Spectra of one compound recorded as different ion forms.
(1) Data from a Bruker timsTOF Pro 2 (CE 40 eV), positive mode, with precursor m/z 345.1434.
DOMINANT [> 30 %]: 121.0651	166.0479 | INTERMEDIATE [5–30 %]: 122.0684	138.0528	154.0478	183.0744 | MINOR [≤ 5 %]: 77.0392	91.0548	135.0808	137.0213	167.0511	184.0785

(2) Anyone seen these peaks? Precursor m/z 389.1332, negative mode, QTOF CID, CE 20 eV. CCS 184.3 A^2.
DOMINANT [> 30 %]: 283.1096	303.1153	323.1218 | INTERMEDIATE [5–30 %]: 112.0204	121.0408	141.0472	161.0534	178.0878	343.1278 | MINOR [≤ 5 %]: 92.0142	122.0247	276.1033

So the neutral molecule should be 344.1361 from 345.1434 as [M+H]+; 344.1350 from 389.1332 as [M+HCOO]-.
1. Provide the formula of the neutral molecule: C16H19F3N2O3
2. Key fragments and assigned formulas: from the [M+HCOO]- precursor, 323.1218 C16H17F2N2O3-, 303.1153 C16H16FN2O3-, 178.0878 C10H12NO2-, 141.0472 C6H6FN2O-, 121.0408 C6H5N2O-
3. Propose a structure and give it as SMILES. COc1ccc(CCC(=O)N2CC(C(N)=O)C(C(F)(F)F)C2)cc1
